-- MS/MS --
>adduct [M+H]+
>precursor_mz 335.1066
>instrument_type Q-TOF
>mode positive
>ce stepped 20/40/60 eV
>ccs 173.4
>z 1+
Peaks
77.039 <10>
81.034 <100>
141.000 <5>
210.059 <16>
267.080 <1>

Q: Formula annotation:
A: C16H18N2O4S
Q: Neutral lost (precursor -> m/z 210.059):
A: C6H7NO2
Q: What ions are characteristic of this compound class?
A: 77.039 = phenyl
Q: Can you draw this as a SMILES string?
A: O=C(NCc1ccco1)C1CCCN1S(=O)(=O)c1ccccc1
